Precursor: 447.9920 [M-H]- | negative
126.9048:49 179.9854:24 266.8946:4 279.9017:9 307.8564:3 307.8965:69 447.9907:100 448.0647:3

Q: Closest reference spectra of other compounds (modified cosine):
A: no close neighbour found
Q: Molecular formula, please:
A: C15H17ClIN3O3
Q: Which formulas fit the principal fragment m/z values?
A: 307.8965 C8H4ClINO2-, 279.9017 C7H4ClINO-, 266.8946 C6H3ClINO-, 179.9854 C8H3ClNO2-, 126.9048 I-
Q: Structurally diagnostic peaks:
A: 126.9048 = iodide
Q: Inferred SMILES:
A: C=CC(=O)N1CCN(C(=O)CNc2cc(I)c(Cl)cc2O)CC1
Q: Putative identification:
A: K-Ras(G12C) inhibitor 12
Q: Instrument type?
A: Orbitrap ID-X
Q: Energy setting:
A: NCE 20
